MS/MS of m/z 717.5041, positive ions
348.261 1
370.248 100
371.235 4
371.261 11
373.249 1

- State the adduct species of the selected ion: [2M+Na]+
- Elemental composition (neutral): C20H33N3O2
- Key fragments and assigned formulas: 370.248 C20H33N3NaO2+
- Instrument: Bruker timsTOF Pro 2
- Energy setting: 20 eV
- CCS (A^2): 271.3
